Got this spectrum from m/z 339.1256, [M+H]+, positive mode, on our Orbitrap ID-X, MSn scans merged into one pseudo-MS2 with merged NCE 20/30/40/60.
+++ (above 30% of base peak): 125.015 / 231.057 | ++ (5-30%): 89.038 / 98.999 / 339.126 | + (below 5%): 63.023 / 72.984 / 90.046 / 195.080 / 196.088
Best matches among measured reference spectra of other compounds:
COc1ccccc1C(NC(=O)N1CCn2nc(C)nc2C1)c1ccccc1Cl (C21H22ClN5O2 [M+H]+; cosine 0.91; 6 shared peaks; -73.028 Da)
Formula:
C20H19ClN2O
Q: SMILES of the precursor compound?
c1cnccc1CNCc1ccccc1OCc1ccccc1Cl
